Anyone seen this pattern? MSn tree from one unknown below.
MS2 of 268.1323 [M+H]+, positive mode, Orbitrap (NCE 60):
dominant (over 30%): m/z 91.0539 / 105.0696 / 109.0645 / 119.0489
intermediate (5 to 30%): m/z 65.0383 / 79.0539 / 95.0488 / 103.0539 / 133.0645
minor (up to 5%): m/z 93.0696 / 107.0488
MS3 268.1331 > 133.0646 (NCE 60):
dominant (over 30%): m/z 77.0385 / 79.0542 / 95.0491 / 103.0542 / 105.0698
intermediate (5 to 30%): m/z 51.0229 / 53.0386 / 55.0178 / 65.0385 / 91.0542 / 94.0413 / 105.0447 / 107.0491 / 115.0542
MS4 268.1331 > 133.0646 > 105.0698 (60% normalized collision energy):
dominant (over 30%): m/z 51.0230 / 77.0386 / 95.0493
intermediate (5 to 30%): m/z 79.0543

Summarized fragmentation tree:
C17H18NO2+ -(C8H9NO)-> C9H9O+ -(CO)-> C8H9+
Formula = C17H17NO2
Smiles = C1(NC(=O)c2cccc(C)c2)COc2ccccc2C1
